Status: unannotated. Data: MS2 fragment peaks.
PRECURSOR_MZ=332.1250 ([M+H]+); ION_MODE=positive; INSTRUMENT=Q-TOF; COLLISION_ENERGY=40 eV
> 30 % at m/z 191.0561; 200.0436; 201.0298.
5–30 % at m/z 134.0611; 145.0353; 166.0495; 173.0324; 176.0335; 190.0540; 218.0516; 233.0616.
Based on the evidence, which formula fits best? C16H17N3O5. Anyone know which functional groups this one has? ester; amide; methoxy; benzene ring. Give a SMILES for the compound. n1c(COc2cccc(C(=O)OC)c2)noc1C1(C(N)=O)CCC1.
